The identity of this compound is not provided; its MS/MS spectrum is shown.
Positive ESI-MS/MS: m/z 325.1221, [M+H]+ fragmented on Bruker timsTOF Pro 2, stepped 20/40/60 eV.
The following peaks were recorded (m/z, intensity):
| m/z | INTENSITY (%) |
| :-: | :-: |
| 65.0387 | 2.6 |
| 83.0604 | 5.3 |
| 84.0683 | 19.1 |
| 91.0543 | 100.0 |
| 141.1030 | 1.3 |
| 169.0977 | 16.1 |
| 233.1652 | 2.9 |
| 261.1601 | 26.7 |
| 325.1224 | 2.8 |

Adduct [M+H]+ -> M = 325.1221 - 1.0073 = 324.1148 Da
With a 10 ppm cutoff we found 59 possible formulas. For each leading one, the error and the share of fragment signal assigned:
C15H20N2O4S +1.4 ppm, 100%
C12H21FN2O5S -2.2 ppm, 100%
C9H21N6O3PS +4.6 ppm, 100%
Coverage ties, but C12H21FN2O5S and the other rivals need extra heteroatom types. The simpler C15H20N2O4S is right (+1.4 ppm; RDBE 7).
Peak-by-peak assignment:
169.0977 C8H13N2O2+, loss of C7H8O2S
91.0543 C7H7+, loss of C8H14N2O4S; benzyl/tropylium
84.0683 C4H8N2+, loss of C11H13O4S
83.0604 C4H7N2+, loss of C11H14O4S
Which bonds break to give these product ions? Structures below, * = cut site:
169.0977 *N1CCN(C2CCOC2=O)CC1
91.0543 *Cc1ccccc1
84.0683 *N1CCN(*)CC1
83.0604 *N1CCN(*)CC1
Candidate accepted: O=C1OCCC1N1CCN(S(=O)(=O)Cc2ccccc2)CC1, C15H20N2O4S.
